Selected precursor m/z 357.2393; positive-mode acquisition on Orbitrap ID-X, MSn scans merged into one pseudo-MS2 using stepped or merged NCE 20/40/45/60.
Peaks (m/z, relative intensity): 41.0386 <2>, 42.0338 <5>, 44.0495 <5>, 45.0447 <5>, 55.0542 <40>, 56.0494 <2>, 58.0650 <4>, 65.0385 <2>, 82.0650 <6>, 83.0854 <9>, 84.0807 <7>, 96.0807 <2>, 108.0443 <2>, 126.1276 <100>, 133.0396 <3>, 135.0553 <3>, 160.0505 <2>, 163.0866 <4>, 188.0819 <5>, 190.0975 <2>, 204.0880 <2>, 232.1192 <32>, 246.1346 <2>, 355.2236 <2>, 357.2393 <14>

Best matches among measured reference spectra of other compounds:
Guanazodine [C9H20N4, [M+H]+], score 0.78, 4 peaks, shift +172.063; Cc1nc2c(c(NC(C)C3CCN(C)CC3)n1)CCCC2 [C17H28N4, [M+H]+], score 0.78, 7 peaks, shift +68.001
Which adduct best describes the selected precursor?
[M+H]+
From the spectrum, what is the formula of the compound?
C19H28N6O
RDBE:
9
Structure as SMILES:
c1cc(OCC)ccc1Nc1nc(N)nc(CN2CC(C)CC(C)C2)n1
